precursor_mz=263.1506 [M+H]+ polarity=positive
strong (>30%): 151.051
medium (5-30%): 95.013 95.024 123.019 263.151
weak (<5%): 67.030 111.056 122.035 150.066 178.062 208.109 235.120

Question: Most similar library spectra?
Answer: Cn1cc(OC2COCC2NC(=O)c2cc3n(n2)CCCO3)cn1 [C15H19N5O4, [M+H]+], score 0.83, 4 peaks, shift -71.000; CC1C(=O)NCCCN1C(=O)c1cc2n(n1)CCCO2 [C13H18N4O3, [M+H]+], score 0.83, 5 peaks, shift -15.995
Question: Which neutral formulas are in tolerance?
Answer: C13H18N4O2 (+1.3 ppm), C8H19ClN8 (+4.6 ppm), C11H23N2O3P (-5.0 ppm), C12H23ClN2O2 (-5.7 ppm), C12H22O6 (+6.4 ppm); 8 CHNOPSFCl formulas within 10 ppm
Question: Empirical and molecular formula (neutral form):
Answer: C13H18N4O2
Question: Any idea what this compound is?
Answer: N-(2-cyano-2-methylethyl)-N,1-diethyl-6-oxo-1,6-dihydropyridazine-3-carboxamide
Question: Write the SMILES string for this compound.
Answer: CCN(CC(C)C#N)C(=O)c1ccc(=O)n(CC)n1
Question: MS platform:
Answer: Bruker timsTOF Pro 2
Question: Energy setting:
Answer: 20/40/60 eV combined
Question: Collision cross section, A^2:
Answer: 161.9
